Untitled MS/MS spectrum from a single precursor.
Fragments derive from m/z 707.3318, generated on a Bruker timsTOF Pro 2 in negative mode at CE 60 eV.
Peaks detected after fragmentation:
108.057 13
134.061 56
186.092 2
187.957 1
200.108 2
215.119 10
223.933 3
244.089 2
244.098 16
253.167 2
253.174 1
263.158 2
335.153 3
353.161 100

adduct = [2M-H]-
neutral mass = 354.1692
formula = C19H22N4O3
smiles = c1cc(C)ccc1C(=O)NC1CC(C(=O)O)CC1n1cc(C2CC2)nn1
